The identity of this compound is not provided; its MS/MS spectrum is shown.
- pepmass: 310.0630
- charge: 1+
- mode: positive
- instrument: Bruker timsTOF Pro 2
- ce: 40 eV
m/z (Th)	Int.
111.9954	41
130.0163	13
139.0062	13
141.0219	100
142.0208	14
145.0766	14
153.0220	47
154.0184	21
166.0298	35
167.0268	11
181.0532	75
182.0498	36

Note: [M+H]+ assumed; M = 310.0630 - 1.0073 = 309.0557 Da.
Filtering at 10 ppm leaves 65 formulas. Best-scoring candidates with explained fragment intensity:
C13H9F2N3O4 -1.3 ppm, 100%
C11H12ClN7S -2.0 ppm, 100%
C16H8FN3O3 +2.4 ppm, 100%
C9H16N3O5PS +2.9 ppm, 100%
C13H13Cl2N5 +3.0 ppm, 100%
Tie-break: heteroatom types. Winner C13H13Cl2N5 (+3.0 ppm, RDBE 9); runner-up C13H9F2N3O4 needs more element kinds.
How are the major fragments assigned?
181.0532 C9H10ClN2+, loss of C4H4ClN3
166.0298 C8H7ClN2+, loss of C5H7ClN3
153.0220 C7H6ClN2+, loss of C6H8ClN3
145.0766 C9H9N2+, loss of C4H5Cl2N3
141.0219 C6H6ClN2+, loss of C7H8ClN3
139.0062 C6H4ClN2+, loss of C7H10ClN3
130.0163 C4H5ClN3+, loss of C9H9ClN2
111.9954 C5H3ClN+, loss of C8H11ClN4
For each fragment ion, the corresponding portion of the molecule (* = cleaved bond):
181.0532 *C1CCN(c2ncccc2Cl)C1
166.0298 *CCN(C*)c1ncccc1Cl
145.0766 *c1cccnc1N1CCC(*)C1
130.0163 *Nc1ncc(Cl)cn1
This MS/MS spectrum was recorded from Clc1cnc(NC2CCN(c3ncccc3Cl)C2)nc1, which has the formula C13H13Cl2N5.
